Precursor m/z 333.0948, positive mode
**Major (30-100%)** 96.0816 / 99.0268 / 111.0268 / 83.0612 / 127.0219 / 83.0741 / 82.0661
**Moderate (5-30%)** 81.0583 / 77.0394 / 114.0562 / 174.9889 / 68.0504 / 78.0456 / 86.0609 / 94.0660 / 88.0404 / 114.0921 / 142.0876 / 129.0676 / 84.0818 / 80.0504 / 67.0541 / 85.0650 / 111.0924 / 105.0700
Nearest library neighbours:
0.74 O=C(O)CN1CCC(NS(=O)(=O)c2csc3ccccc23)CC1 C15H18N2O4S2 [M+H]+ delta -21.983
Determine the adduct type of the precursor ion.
[M+H]+
What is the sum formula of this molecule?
C13H20N2O4S2
Enter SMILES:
Cc1cc(C)c(S(=O)(=O)NC2CCN(CC(=O)O)CC2)s1
Proposed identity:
2-[4-(3,5-dimethylthiophene-2-sulfonamido)piperidin-1-yl]acetic acid
Which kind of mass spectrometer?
Bruker timsTOF Pro 2
CE:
60 eV
Collision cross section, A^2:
176.7
